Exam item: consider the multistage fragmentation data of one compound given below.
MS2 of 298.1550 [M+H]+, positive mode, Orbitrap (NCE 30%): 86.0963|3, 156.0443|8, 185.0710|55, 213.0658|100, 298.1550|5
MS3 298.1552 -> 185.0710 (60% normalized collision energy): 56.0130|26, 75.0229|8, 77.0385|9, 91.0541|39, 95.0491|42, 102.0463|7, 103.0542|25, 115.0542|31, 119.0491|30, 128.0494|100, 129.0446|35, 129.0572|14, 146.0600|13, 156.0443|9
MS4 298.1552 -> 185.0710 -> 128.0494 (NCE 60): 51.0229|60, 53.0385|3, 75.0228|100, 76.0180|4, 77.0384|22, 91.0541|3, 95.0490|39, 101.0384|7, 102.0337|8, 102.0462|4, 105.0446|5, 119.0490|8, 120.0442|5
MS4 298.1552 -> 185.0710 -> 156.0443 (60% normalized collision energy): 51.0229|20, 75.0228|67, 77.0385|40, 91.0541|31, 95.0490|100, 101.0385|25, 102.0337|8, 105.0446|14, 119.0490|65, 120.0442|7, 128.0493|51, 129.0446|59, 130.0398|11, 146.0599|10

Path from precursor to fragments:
C17H20N3O2+ -(C6H11NO)-> C11H9N2O+ -(C2H3NO)-> C9H6N+
C17H20N3O2+ -(C6H11NO)-> C11H9N2O+ -(CH3N)-> C10H6NO+
Question: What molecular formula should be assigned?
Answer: C17H19N3O2
Question: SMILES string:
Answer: CN(CC1CC1)C(=O)Cn1ccc(-c2ccccc2)nc1=O
